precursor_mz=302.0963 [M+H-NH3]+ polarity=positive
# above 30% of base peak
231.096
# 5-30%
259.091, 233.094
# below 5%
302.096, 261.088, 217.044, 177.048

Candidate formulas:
C13H12F2N8 (+0.9 ppm), C9H17F3N4O5 (+1.5 ppm), C15H18N4O2S (+1.7 ppm), C7H14F4N8O2 (-6.3 ppm); 58 CHNOPSFCl formulas within 10 ppm
Anyone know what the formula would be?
C15H18N4O2S
Rings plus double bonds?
9
Resolved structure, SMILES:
C(=O)(NC(N)=O)C(Sc1nc2ccccc2nc1C)C(C)C
MS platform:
Bruker timsTOF Pro 2
Energy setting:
20 eV
CCS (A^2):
164.4
